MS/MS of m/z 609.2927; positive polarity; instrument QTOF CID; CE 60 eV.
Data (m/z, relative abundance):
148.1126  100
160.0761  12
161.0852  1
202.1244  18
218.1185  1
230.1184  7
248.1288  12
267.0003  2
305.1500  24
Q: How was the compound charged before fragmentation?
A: [2M+H]+
Q: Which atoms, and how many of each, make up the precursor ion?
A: C32H41N4O8+
Q: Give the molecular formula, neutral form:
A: C16H20N2O4
Q: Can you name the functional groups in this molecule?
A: carboxylic acid, amide, lactam, benzene ring
Q: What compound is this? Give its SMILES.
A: Cc1cc(C)c(N2CC(C(=O)NCC(=O)O)CC2=O)c(C)c1
